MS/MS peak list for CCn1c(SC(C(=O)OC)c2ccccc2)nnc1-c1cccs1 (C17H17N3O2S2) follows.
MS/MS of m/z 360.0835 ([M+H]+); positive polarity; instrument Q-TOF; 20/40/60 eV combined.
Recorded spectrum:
MZ:
77.0389 91.0546 121.0653 149.0604 210.0160 211.0227 300.0628 360.0845
norm. int.:
18 24 100 37 11 6 6 41
